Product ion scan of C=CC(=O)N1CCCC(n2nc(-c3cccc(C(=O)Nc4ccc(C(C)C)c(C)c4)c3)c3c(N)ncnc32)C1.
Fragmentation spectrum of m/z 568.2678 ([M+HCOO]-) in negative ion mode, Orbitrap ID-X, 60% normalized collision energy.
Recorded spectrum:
183.0670 28% = C10H7N4-, 209.0699 6%, 210.0778 100%, 293.1504 3%, 347.1611 10% = C19H19N6O-, 358.1658 86%, 385.1768 22% = C22H21N6O-, 522.2609 5% = C30H32N7O2-
